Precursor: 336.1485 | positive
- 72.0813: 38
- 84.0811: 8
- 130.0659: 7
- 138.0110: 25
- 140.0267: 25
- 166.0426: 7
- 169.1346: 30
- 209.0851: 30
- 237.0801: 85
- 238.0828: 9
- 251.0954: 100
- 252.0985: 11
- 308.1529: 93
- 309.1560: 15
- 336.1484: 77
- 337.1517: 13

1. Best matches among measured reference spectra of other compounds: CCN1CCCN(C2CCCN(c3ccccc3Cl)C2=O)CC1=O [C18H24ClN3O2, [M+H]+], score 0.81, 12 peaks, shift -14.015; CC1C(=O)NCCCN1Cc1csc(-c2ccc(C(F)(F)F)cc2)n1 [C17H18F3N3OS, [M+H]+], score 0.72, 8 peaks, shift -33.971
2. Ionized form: [M+H]+
3. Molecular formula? C17H22ClN3O2
4. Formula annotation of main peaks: 308.1529 C16H23ClN3O+, 251.0954 C13H16ClN2O+, 237.0801 C12H14ClN2O+, 209.0851 C11H14ClN2+, 169.1346 C9H17N2O+, 140.0267 C7H7ClN+, 138.0110 C7H5ClN+, 72.0813 C4H10N+
5. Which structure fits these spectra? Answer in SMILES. C1CC(N2CCCN(CC)C(=O)C2)C(=O)N1c1ccccc1Cl
6. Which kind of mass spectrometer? Bruker timsTOF Pro 2
7. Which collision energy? 20/40/60 eV combined
8. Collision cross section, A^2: 173.8
